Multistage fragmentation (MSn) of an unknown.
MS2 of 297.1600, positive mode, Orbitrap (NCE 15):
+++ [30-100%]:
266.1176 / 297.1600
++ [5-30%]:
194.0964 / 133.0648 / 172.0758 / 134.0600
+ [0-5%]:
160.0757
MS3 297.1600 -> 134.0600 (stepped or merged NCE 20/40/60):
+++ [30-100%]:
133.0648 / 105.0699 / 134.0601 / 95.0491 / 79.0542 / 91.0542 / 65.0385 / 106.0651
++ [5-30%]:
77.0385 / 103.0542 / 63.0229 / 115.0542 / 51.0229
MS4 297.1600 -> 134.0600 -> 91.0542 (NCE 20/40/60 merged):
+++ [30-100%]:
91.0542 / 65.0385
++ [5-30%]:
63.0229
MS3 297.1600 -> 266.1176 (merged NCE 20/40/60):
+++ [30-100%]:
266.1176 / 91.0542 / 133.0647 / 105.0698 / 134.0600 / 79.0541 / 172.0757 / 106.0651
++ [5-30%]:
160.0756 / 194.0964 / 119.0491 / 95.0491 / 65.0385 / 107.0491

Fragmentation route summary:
C18H21N2O2+ -(C10H13NO)-> C8H8NO+ -(CHNO)-> C7H7+
C18H21N2O2+ -(CH5N)-> C17H16NO2+
What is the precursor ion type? [M+H]+. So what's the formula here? C18H20N2O2. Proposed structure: CNCc1cccc(NC(=O)C2COc3ccccc3C2)c1.
